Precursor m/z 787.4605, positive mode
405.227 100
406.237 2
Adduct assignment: [2M+Na]+
Which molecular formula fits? C22H30N4O2
Formula, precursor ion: C44H60N8NaO4+
Instrument: Bruker timsTOF Pro 2
Collision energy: stepped 20/40/60 eV
CCS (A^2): 271.4
